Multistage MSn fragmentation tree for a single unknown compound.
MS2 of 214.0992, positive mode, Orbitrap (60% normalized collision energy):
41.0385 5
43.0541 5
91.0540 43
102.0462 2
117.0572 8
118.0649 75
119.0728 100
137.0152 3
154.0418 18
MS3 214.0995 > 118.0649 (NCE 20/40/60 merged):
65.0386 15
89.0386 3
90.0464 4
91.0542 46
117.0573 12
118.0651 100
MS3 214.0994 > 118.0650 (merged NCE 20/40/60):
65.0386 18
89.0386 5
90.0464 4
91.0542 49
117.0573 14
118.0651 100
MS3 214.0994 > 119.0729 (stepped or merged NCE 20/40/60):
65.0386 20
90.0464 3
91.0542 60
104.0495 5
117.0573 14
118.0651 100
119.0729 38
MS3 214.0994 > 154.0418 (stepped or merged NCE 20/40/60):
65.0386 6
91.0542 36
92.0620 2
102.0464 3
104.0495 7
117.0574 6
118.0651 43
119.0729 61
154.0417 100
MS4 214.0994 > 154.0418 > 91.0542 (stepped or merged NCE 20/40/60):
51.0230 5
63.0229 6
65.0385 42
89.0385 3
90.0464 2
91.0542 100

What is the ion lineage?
C11H17ClNO+ -(C3H9ClO)-> C8H8N+
C11H17ClNO+ -(C3H9ClO)-> C8H8N+
C11H17ClNO+ -(C3H8ClO)-> C8H9N+
C11H17ClNO+ -(C3H8O)-> C8H9ClN+ -(CH2ClN)-> C7H7+
{"adduct": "[M+H]+", "formula": "C11H16ClNO", "smiles": "CC(C)NCC(O)c1ccccc1Cl", "name": "Clorprenaline"}
